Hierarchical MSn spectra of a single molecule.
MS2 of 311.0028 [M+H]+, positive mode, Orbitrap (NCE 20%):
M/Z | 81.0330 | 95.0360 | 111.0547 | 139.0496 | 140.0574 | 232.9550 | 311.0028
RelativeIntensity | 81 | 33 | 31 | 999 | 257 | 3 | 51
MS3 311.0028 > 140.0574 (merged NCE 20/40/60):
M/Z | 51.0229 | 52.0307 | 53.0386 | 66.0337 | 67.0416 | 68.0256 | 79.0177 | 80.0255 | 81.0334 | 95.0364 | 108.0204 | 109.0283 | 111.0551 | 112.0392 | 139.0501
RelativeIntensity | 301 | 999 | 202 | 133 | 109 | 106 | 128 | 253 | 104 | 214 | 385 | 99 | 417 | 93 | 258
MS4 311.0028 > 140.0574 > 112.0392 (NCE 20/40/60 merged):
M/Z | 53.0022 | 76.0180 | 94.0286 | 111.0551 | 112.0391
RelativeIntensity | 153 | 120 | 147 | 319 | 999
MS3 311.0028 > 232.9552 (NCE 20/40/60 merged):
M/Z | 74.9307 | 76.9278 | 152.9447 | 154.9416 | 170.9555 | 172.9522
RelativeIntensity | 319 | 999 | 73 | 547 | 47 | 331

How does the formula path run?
C12H12BrN2O3+ -(C6H4BrO)-> C6H8N2O2+ -(CH2N)-> C5H6NO2+
1. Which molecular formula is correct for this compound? C12H11BrN2O3
2. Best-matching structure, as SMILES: NNC(=O)c1ccc(COc2ccccc2Br)o1
